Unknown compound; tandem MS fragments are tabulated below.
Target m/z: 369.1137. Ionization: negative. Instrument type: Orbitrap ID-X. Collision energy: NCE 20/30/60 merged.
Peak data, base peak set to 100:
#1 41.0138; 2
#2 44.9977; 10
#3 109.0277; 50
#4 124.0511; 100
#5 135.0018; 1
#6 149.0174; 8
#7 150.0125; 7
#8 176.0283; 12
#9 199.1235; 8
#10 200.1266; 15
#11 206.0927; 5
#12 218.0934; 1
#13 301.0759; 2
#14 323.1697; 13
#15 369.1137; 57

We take [M-H]-, so the intact neutral weighs 369.1137 + 1.0073 = 370.1210 Da.
Mass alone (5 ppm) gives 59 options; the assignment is C17H18N6O2S, error -0.6 ppm, RDBE 12.
Breaking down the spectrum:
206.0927 C10H12N3O2-, loss of C7H5N3S
176.0283 C8H6N3S-, loss of C9H11N3O2
150.0125 C6H4N3S-, loss of C11H13N3O2
149.0174 C7H5N2S-, loss of C10H12N4O2
124.0511 C5H6N3O-, loss of C12H11N3OS
Explained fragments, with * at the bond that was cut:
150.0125 *N(*)c1ncnc2sccc12
124.0511 *Nc1cc(OC)ncn1
Correct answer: COc1cc(NC(=O)C2CCCN(c3ncnc4sccc34)C2)ncn1 with formula C17H18N6O2S
